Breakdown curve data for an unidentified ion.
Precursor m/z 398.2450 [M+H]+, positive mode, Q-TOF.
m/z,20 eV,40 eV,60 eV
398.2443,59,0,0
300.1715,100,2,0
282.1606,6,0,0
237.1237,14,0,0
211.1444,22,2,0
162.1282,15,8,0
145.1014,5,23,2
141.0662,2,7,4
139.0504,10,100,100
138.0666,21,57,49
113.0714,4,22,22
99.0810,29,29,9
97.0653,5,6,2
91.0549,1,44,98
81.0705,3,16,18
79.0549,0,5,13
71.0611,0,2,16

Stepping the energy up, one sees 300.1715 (C17H22N3O2+) lose its lead to 139.0504 (C6H7N2O2+).
Major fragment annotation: 300.1715 C17H22N3O2+; 237.1237 C12H17N2O3+; 211.1444 C11H19N2O2+; 162.1282 C11H16N+; 145.1014 C11H13+; 139.0504 C6H7N2O2+; 138.0666 C6H8N3O+; 113.0714 C5H9N2O+
Based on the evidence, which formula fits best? C23H31N3O3
What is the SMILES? Cc1nn(C)c(OCC2CCCCO2)c1C(=O)NCC1CC(c2ccccc2)C1
Name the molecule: 1,3-dimethyl-5-[(oxan-2-yl)methoxy]-N-[(3-phenylcyclobutyl)methyl]-1H-pyrazole-4-carboxamide
